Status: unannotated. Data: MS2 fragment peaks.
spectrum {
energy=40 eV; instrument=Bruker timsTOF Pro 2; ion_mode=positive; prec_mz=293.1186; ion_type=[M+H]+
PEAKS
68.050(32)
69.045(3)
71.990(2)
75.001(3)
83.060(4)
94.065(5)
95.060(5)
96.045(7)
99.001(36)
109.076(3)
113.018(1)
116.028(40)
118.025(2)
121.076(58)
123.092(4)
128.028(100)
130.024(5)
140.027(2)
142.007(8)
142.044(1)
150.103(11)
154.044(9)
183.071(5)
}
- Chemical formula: C12H16N6OS
- Give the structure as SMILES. c1c(C)cnn1C1CN(CC(=O)Nc2nnc(C)s2)C1
